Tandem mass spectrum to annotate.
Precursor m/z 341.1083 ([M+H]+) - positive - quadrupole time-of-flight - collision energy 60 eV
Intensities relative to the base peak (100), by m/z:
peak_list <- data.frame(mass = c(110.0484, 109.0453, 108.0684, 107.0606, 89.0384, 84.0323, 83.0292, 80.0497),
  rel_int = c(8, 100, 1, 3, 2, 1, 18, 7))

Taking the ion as [M+H]+, the neutral mass is 341.1083 - 1.0073 = 340.1010 Da.
91 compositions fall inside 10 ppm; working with C14H17FN4O3S (+1.4 ppm; RDBE 8).
Given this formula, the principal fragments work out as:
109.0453 C7H6F+, loss of C7H12N4O3S; fluorobenzyl
80.0497 C5H6N+, loss of C9H12FN3O3S
ID: COC1CN(S(=O)(=O)Cc2ccccc2F)CC1c1c[nH]nn1  FORMULA: C14H17FN4O3S
